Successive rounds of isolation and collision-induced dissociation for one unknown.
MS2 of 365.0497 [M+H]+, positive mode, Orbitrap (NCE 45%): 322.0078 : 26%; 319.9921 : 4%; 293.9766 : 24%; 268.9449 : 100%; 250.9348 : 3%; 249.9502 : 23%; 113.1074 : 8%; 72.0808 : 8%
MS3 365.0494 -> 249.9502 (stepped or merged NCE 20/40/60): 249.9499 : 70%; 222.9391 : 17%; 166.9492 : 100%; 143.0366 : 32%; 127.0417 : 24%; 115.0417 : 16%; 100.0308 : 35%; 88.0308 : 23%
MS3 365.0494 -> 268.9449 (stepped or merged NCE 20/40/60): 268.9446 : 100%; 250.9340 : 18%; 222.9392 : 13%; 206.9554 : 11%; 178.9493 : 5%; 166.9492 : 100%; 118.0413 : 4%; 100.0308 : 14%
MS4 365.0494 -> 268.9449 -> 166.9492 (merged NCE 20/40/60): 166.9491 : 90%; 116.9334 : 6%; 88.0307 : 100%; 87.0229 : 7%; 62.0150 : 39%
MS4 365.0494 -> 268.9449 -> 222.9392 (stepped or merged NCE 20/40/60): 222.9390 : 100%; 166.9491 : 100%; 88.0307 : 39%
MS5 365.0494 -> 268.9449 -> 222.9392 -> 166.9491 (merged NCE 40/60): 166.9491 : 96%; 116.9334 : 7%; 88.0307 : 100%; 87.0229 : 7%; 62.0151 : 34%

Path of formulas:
C16H18BrN2O3+ -(C6H13NO)-> C10H5BrNO2+
1. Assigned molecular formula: C16H17BrN2O3
2. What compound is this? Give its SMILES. C(=O)(c1cc2cc(Br)ccc2oc1=O)N1CCN(CC)CC1
